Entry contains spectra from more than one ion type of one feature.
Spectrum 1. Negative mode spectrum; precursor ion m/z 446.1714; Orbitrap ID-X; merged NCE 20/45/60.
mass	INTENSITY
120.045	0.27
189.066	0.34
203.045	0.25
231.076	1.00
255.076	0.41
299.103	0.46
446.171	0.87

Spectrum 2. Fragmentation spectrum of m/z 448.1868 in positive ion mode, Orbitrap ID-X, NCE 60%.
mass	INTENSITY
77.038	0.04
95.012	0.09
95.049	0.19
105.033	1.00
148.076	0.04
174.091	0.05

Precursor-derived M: 447.1787 from 446.1714 as [M-H]-; 447.1795 from 448.1868 as [M+H]+.
Q: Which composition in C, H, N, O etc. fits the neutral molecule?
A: C25H25N3O5
Q: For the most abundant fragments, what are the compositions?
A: from the [M-H]- precursor, 299.103 C16H15N2O4-; 255.076 C14H11N2O3-; 231.076 C12H11N2O3-; 189.066 C10H9N2O2-; 120.045 C7H6NO-
Q: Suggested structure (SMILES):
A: CCOC(=O)c1ccc(N2CCN(C(=O)c3ccccc3)CC2)c(NC(=O)c2ccco2)c1
